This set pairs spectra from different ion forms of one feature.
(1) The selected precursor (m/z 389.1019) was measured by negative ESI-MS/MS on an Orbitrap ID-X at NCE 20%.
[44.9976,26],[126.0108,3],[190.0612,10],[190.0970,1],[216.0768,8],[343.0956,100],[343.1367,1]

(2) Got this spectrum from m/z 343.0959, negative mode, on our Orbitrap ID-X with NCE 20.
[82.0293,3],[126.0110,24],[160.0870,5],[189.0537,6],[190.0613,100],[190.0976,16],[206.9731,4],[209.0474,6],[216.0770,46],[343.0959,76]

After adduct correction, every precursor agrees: 344.1037 from 389.1019 as [M+HCOO]-, 344.1032 from 343.0959 as [M-H]-.
Molecular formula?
C17H17ClN4O2
Product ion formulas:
from the [M-H]- precursor, 216.0770 C11H10N3O2-, 190.0613 C9H8N3O2-, 126.0110 C6H5ClN-, 82.0293 C4H4NO-
Resolved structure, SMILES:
O=C(CN1CCN(c2cccc(Cl)c2)C1=O)NCc1cccnc1
